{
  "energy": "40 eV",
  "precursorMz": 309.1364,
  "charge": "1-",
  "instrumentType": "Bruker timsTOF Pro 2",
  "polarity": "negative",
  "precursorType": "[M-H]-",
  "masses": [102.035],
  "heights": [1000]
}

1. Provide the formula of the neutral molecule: C17H18N4O2
2. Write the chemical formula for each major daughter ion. 102.035 C7H4N-
3. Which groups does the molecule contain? amide, nitrile, benzene ring, pyrazole
4. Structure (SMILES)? CCn1cc(C2OCCC2NC(=O)c2cccc(C#N)c2)cn1
